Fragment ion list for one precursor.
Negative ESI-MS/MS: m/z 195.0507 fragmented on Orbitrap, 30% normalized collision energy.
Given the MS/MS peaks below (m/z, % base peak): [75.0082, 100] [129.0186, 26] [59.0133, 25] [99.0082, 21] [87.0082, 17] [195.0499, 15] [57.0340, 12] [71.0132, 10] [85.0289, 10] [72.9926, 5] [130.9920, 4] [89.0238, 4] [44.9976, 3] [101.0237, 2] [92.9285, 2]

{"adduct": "[M-H]-", "formula": "C6H12O7", "smiles": "O=C(O)C(O)C(O)C(O)C(O)CO", "name": "gluconic acid"}
